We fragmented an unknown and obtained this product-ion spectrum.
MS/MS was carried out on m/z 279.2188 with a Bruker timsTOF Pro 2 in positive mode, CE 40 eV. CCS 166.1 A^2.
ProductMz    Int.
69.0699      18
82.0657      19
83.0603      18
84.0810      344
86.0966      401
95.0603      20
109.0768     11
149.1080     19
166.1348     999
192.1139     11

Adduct [M+H]+ -> M = 279.2188 - 1.0073 = 278.2115 Da
formula_candidates=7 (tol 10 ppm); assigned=C15H26N4O; error=+3.1 ppm; rdbe=5
Fragment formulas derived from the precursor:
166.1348 C9H16N3+, loss of C6H11NO
86.0966 C5H12N+, loss of C10H15N3O; leucine/isoleucine immonium
84.0810 C5H10N+, loss of C10H17N3O; tetrahydropyridinium (piperidine type)
Interpreted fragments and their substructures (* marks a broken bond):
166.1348 *N1CCC(c2ccnn2C)CC1
86.0966 *C(N)C(C)CC
84.0810 *C(N)C(C)CC
Taken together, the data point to CCC(C)C(N)C(=O)N1CCC(c2ccnn2C)CC1 (C15H26N4O).
